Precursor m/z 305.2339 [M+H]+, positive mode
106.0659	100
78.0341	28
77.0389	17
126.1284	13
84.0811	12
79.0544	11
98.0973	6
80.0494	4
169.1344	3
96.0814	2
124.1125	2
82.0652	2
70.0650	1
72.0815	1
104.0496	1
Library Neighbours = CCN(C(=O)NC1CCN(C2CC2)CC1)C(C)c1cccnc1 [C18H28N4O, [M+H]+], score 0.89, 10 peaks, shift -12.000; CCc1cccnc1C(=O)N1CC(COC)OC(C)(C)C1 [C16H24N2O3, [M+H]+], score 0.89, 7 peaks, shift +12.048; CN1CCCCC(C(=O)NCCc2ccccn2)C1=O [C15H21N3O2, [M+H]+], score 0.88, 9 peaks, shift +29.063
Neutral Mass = 304.2263
Candidate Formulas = C17H28N4O (+1.0 ppm), C17H36S2 (+2.6 ppm), C10H25FN10 (+6.1 ppm), C17H33FOS (+9.9 ppm); 8 CHNOPSFCl formulas within 10 ppm
Formula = C17H28N4O
Precursor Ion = C17H29N4O+
Groups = tertiary amine, urea, pyridine, piperidine
Smiles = CCCN1CCC(NC(=O)N(C)C(C)c2cccnc2)CC1
Instrument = Bruker timsTOF Pro 2
Collision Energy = 60 eV
Ccs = 174.8
